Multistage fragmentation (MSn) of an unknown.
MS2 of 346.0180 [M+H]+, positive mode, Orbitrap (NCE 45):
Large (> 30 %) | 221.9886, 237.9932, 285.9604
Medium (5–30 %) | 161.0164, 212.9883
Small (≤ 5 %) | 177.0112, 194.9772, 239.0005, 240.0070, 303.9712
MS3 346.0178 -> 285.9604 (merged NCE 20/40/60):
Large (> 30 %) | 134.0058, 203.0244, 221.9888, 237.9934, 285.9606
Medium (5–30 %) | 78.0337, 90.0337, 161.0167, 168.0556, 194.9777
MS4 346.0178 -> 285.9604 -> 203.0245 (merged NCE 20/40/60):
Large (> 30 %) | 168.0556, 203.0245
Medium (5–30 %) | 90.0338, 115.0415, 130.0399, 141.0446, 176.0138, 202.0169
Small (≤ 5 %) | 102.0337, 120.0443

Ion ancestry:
C13H14Cl2N3O2S+ -(C3H8O)-> C10H6Cl2N3OS+ -(ClOS)-> C10H6ClN3+
- Formula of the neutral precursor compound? C13H13Cl2N3O2S
- Canonical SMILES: c1ccc(Nc2nc(Cl)ncc2Cl)c(S(=O)(=O)C(C)C)c1
